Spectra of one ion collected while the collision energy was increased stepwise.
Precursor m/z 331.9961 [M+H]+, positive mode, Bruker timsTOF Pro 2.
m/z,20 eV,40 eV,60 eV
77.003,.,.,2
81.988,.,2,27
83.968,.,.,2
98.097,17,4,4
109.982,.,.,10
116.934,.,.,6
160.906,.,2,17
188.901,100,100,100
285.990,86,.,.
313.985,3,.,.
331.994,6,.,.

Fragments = 285.990 C11H13BrNOS+; 188.901 C5H2BrOS+; 160.906 C4H2BrS+; 109.982 C5H2OS+; 98.097 C6H12N+; 81.988 C4H2S+
Formula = C12H14BrNO3S
Smiles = CC1CCCN(C(=O)c2sccc2Br)C1C(=O)O
